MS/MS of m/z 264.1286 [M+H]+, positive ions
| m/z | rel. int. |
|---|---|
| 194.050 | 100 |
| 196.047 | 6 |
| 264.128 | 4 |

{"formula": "C12H17N5S", "fragments": "194.050 C7H8N5S+", "groups": "thioether", "smiles": "CCC(CC)Sc1nnc(-c2cnccn2)n1C", "instrument": "Bruker timsTOF Pro 2", "collision_energy": "20 eV", "ccs": "160.7"}
